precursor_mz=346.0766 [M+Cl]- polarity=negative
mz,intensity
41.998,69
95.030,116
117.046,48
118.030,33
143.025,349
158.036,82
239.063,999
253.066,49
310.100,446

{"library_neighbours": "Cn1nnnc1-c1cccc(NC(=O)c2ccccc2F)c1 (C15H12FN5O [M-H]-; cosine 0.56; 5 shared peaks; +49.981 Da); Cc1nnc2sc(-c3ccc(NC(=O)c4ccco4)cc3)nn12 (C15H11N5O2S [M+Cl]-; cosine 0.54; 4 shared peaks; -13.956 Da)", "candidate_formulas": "C10H19F5NO2P (-0.5 ppm), C17H14FN3O2 (+0.6 ppm), C9H18FN5O4S (+2.7 ppm), C6H17ClF3N7O2 (-4.0 ppm), C9H21N5O3S2 (-4.4 ppm); 22 CHNOPSFCl formulas within 5 ppm", "formula": "C17H14FN3O2", "fragments": "310.100 C17H13FN3O2-; 143.025 C8H3N2O-; 95.030 C6H4F-", "rdbe": "12", "groups": "amide, benzene ring, aryl fluoride", "smiles": "CCc1nnc(-c2ccc(NC(=O)c3ccc(F)cc3)cc2)o1", "instrument": "Orbitrap ID-X, MSn scans merged into one pseudo-MS2", "collision_energy": "merged NCE 15/20/40/60"}
